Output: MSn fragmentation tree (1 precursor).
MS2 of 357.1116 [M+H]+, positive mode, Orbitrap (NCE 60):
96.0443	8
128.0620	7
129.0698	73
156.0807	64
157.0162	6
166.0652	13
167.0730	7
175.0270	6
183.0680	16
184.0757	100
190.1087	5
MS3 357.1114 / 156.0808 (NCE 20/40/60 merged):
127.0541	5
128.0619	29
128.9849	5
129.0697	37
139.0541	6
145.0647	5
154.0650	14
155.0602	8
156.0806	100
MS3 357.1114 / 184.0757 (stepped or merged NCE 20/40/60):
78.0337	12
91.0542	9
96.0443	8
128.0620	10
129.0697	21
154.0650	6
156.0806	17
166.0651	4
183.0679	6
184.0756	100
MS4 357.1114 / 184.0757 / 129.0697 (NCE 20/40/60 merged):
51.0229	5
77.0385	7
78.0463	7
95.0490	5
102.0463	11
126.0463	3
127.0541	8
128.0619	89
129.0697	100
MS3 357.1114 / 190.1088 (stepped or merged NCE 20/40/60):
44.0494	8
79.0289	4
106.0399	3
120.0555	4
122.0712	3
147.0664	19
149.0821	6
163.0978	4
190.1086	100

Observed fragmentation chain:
C18H18ClN4O2+, minus C7H8ClN3O2 gives C11H10N+
C18H18ClN4O2+, minus C6H8ClN3O gives C12H10NO+, minus C2HNO gives C10H9+
1. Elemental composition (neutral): C18H17ClN4O2
2. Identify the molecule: 4-CHLORO-1-ETHYL-N-[(2-PHENOXYPYRIDIN-3-YL)METHYL]-1H-PYRAZOLE-3-CARBOXAMIDE
3. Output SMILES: CCn1cc(Cl)c(C(=O)NCc2cccnc2Oc2ccccc2)n1
